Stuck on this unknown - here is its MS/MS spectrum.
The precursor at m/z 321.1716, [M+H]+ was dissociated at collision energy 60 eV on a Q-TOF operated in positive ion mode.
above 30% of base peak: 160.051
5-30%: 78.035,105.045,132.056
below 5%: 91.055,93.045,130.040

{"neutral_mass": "320.1637", "precursor_ion": "C19H21N4O+", "formula": "C19H20N4O", "smiles": "C1Cc2ccccc2C1CN(C)C(=O)c1cnn2ccc(C)nc12"}
